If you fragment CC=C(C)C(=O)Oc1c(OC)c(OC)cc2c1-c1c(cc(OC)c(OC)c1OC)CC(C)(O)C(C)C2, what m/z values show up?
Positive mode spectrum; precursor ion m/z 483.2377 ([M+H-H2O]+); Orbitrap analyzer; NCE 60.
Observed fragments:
**s (30-100%)** 55.0540 [C4H7+], 83.0488 [C5H7O+]
